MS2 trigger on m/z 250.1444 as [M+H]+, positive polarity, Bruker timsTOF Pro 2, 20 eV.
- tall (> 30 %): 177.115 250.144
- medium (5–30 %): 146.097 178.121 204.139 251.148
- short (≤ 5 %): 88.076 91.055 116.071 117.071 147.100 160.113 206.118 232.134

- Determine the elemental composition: C14H19NO3
- Does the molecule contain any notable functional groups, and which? carboxylic acid, tertiary amine, benzene ring, morpholine
- Connectivity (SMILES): CC1(c2ccccc2)CN(C(C)C(=O)O)CCO1
